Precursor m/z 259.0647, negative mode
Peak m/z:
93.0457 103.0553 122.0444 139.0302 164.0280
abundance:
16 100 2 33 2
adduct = [M-H]-
neutral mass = 260.0716
candidate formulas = C14H13ClN2O (+1.3 ppm), C8H14F2O7 (+4.7 ppm), C8H15ClF2N2O3 (-7.5 ppm); 31 CHNOPSFCl formulas within 10 ppm
formula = C14H13ClN2O
precursor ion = C14H12ClN2O-
smiles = CC(C(=O)Nc1cccnc1)c1ccc(Cl)cc1
instrument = Bruker timsTOF Pro 2
collision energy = 40 eV
ccs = 162.2
